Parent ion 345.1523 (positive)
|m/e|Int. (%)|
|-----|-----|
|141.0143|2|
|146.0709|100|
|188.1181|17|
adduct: [M+H]+
candidate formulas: C18H18F2N4O (+0.5 ppm), C13H30ClN2O2PS (-1.1 ppm), C10H25FN6O2S2 (-4.1 ppm), C14H27Cl2FN2O2 (+4.8 ppm); 34 CHNOPSFCl formulas within 5 ppm
formula: C18H18F2N4O
fragments: 188.1181 C11H14N3+, 146.0709 C8H8N3+
smiles: CCCn1c(CCNC(=O)c2cc(F)cc(F)c2)nc2cccnc21
name: 3,5-DIFLUORO-N-(2-{3-PROPYL-3H-IMIDAZO[4,5-B]PYRIDIN-2-YL}ETHYL)BENZAMIDE
instrument: Orbitrap ID-X
collision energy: 60% (normalized)
